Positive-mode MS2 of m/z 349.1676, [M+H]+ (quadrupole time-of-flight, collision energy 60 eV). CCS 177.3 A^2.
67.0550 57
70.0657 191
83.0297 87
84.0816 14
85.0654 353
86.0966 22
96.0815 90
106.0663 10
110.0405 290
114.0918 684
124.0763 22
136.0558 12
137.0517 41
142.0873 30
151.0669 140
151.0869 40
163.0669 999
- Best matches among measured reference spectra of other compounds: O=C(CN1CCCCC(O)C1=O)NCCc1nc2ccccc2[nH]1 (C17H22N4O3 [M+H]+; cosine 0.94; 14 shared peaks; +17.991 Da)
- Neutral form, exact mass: 348.1598
- Top-ranked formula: C17H21FN4O3
- For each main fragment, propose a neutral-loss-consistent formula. 163.0669 C9H8FN2+, 151.0669 C8H8FN2+, 114.0918 C6H12NO+, 85.0654 C5H9O+, 70.0657 C4H8N+
- Please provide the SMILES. O=C(CN1CCCCC(O)C1=O)NCCc1nc2cc(F)ccc2[nH]1
